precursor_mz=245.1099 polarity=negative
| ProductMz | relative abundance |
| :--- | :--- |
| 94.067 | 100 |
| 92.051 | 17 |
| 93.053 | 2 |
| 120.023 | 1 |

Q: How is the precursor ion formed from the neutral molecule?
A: [M-H]-
Q: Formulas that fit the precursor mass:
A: C6H17ClF2N6 (+0.2 ppm), C14H15FN2O (+1.4 ppm), C16H19Cl (-1.4 ppm), C7H12F2N8 (+7.6 ppm), C14H18N2S (-7.7 ppm); 12 CHNOPSFCl formulas within 10 ppm
Q: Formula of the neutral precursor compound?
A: C14H15FN2O
Q: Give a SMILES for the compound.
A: N#CC1(C(=O)NCc2ccc(F)cc2)CCCC1
Q: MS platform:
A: Bruker timsTOF Pro 2
Q: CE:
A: 20/40/60 eV combined
Q: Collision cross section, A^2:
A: 159.1
